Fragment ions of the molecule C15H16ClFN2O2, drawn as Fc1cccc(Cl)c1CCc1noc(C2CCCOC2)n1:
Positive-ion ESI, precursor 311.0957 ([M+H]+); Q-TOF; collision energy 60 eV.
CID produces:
strong (>30%): 124.0564 158.0174 163.0672
medium (5-30%): 146.0403 162.0110 164.0746 171.0122 182.0174
